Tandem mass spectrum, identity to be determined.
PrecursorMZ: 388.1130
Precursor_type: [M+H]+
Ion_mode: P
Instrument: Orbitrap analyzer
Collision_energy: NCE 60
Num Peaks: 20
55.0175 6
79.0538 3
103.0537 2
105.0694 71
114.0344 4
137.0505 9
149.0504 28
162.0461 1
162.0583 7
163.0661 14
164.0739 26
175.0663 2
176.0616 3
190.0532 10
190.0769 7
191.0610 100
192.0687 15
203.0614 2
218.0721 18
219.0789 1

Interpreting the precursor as [M+H]+ gives M = 388.1130 - 1.0073, i.e. 387.1057 Da.
formula_candidates=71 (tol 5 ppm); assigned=C19H18FN3O3S; error=+1.1 ppm; rdbe=12
Fragment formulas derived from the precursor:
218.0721 C11H9FN3O+, loss of C8H10O2S
191.0610 C10H8FN2O+, loss of C9H11NO2S
190.0769 C10H9FN3+, loss of C9H10O3S
163.0661 C9H8FN2+, loss of C10H11NO3S
149.0504 C8H6FN2+, loss of C11H13NO3S
137.0505 C7H6FN2+, loss of C12H13NO3S
105.0694 C8H9+, loss of C11H10FN3O3S
Possible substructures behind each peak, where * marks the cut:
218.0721 *N1CCc2nc3ccc(F)cn3c(=O)c2C1
105.0694 *Cc1cccc(C)c1
Conclusion: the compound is Cc1cccc(CS(=O)(=O)N2CCc3nc4ccc(F)cn4c(=O)c3C2)c1, formula C19H18FN3O3S.
